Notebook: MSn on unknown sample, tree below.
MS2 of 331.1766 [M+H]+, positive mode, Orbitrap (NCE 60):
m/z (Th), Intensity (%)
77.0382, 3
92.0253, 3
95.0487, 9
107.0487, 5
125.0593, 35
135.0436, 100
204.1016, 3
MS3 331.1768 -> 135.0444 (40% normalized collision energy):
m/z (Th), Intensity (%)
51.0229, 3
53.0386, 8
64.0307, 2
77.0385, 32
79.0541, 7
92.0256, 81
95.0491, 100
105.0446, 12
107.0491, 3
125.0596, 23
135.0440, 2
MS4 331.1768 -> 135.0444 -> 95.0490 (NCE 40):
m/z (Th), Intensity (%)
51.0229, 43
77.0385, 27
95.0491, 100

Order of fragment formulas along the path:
C17H23N4O3+ -(C9H16N4O)-> C8H7O2+ -(C2O)-> C6H7O+
Formula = C17H22N4O3
Smiles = COc1cccc(C(=O)N2CCN(C(C)c3nc(C)no3)CC2)c1
